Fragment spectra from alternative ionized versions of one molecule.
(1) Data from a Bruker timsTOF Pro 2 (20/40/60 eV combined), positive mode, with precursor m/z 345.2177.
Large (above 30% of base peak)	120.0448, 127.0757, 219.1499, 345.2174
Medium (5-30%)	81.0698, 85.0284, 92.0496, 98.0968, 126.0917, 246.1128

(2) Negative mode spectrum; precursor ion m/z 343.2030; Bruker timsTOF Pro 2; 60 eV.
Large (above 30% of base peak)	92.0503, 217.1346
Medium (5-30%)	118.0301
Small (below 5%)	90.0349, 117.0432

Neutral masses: 344.2104 from 345.2177 as [M+H]+; 344.2103 from 343.2030 as [M-H]-.
1. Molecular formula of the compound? C20H28N2O3
2. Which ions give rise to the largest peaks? from the [M+H]+ precursor, 219.1499 C13H19N2O+; 127.0757 C7H11O2+; 120.0448 C7H6NO+; 92.0496 C6H6N+; 85.0284 C4H5O2+
3. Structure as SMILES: O=C(CCC1CCCO1)Nc1ccc(C(=O)N2CCCCCC2)cc1
